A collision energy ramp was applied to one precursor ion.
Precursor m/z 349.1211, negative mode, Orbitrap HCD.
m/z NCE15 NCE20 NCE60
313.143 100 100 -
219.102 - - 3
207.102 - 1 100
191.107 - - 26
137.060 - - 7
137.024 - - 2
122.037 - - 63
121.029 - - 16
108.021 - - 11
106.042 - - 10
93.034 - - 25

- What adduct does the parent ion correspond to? [M+Cl]-
- Peak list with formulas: 207.102 C12H15O3-; 191.107 C12H15O2-; 122.037 C7H6O2-; 121.029 C7H5O2-; 108.021 C6H4O2-; 93.034 C6H5O-
- Give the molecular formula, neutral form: C19H22O4
- Structural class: Diarylheptanoids / Linear diarylheptanoids
- Structure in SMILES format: C(CCCC(=O)CCc1ccc(O)c(O)c1)c1ccc(O)cc1
- What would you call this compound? 1-(3,4-dihydroxyphenyl)-7-(4-hydroxyphenyl)heptan-3-one
